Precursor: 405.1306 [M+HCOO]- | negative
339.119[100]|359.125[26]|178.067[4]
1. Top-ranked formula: C16H22F2N2O3S
2. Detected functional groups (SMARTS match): amide, sulfonamide, benzene ring, piperidine, aryl fluoride
3. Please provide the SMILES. CC(CC(=O)NC1CCCN(S(C)(=O)=O)C1)c1ccc(F)cc1F
4. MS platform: Bruker timsTOF Pro 2
5. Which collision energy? 20 eV
6. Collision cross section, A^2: 189.7
